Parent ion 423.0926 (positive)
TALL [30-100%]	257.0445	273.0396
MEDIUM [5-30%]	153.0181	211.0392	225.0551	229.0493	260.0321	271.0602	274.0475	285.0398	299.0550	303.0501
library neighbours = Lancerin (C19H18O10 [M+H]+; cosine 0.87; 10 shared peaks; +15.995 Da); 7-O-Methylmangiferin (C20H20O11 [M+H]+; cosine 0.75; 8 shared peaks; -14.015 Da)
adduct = [M+H]+
formula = C19H18O11
fragments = 303.0501 C15H11O7+; 299.0550 C16H11O6+; 273.0396 C14H9O6+; 271.0602 C15H11O5+; 257.0445 C14H9O5+
class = Benzopyrans / 1-benzopyrans
name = Mangiferin
smiles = O=c1c2cc(O)c(O)cc2oc2cc(O)c(C3OC(CO)C(O)C(O)C3O)c(O)c12
reported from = Mangifera indica, Salacia reticulata, Hypericum sampsonii, Hypericum perforatum, among others
instrument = Orbitrap ID-X
collision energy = NCE 60
